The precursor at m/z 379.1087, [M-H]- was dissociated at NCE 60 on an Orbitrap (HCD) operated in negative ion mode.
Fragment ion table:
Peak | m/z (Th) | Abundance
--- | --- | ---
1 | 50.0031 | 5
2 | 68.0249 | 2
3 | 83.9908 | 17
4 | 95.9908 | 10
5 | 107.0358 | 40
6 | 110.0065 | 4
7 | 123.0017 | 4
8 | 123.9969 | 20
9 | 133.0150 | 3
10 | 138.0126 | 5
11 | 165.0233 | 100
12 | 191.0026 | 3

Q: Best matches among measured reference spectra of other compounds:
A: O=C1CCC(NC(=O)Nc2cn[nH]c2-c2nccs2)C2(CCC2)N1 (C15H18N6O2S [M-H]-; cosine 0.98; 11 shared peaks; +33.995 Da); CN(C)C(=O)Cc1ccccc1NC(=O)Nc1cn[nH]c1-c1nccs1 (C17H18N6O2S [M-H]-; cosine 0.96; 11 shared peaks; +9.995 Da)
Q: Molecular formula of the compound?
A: C17H16N8OS
Q: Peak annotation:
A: 165.0233 C6H5N4S-, 107.0358 C4H3N4-, 83.9908 C3H2NS-
Q: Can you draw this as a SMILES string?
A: O=C(NCc1ccccc1Cn1cncn1)Nc1cn[nH]c1-c1nccs1
